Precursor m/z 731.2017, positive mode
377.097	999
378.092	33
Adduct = [2M+Na]+
Neutral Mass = 354.1052
Formula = C14H13F3N6O2
Instrument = Bruker timsTOF Pro 2
Collision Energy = 20 eV
Ccs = 255.7
